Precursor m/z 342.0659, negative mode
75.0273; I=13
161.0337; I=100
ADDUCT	[M+Cl]-
CANDIDATE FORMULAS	C12H16F3N3OS (-0.4 ppm), C10H13N9OS (+0.4 ppm), C15H18NO4P (-2.8 ppm), C7H20ClFN5O3P (-3.7 ppm), C8H20Cl2FN5O2 (-4.3 ppm); 22 CHNOPSFCl formulas within 5 ppm
FORMULA	C12H16F3N3OS
FRAGMENTS	161.0337 C6H4F3N2-; 75.0273 C3H7S-
RDBE	5
SMILES	CC(C)SCCNC(=O)Nc1cc(C(F)(F)F)ccn1
INSTRUMENT	Orbitrap ID-X
COLLISION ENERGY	NCE 60
